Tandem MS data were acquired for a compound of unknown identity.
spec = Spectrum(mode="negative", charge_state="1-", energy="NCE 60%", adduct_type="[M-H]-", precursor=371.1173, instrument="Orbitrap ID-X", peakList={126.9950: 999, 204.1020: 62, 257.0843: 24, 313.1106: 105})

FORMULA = C20H21ClN2O3
SMILES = Cc1ccc(NC(=O)COc2ccc(Cl)cc2)cc1N1CCCCC1=O
